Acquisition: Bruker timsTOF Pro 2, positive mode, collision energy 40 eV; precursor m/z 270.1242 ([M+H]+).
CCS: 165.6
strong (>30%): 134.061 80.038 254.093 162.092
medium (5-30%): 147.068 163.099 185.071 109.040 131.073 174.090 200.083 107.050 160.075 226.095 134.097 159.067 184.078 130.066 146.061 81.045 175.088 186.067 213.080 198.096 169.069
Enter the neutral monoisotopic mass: 269.1164. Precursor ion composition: C15H16N3O2+. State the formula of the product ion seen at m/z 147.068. C9H9NO+. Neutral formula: C15H15N3O2. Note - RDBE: 10. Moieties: amide; benzene ring. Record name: 2,7-dimethyl-4-(pyridazine-4-carbonyl)-3,4-dihydro-2H-1,4-benzoxazine. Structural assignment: Cc1ccc2c(c1)OC(C)CN2C(=O)c1ccnnc1.
